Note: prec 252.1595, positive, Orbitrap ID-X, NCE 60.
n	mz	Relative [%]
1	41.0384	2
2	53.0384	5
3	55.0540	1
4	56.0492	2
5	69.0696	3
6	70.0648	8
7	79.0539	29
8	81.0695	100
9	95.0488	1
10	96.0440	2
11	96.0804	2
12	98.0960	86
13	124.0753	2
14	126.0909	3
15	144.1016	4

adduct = [M+H]+
formula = C14H21NO3
smiles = O=C(C1CC=CCC1)N1CCCC(C)(C(=O)O)C1
